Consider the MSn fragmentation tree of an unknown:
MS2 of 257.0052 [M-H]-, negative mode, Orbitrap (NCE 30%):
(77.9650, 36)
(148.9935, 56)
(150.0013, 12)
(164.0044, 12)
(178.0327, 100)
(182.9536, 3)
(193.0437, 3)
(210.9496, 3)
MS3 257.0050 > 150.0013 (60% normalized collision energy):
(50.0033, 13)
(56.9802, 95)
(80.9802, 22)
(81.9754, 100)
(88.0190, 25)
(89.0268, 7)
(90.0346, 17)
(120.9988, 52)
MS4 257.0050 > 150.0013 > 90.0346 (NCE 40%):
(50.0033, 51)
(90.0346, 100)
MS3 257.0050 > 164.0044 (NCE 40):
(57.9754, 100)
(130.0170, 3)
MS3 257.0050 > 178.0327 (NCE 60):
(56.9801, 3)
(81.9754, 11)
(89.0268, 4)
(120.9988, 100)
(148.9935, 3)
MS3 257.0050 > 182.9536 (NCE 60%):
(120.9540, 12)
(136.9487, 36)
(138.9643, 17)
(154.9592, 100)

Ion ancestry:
C9H9N2O3S2- -(C2H5NO2S)-> C7H4NOS- -(COS)-> C6H4N-
C9H9N2O3S2- -(HNO2S)-> C9H8NOS-
{"formula": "C9H10N2O3S2", "class": "Benzothiazoles", "smiles": "CCOc1ccc2nc(S(N)(=O)=O)sc2c1", "name": "ethoxzolamide"}
